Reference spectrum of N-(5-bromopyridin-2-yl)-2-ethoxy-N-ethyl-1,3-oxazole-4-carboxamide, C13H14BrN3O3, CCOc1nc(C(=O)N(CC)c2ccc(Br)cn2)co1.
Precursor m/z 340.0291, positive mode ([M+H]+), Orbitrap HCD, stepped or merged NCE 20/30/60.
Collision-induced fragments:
106.052/5, 111.019/11, 112.003/16 C4H2NO3+, 133.063/14, 134.048/5 C7H6N2O+, 159.043/4, 161.058/18, 172.971/6 C5H6BrN2+, 173.955/6, 184.971/17 C6H6BrN2+, 187.038/4, 239.977/100 C8H7BrN3O+, 265.956/35 C9H5BrN3O2+, 268.008/54 C10H11BrN3O+, 283.967/6 C9H7BrN3O3+, 293.987/19 C11H9BrN3O2+, 311.998/27 C11H11BrN3O3+, 340.029/37 C13H15BrN3O3+
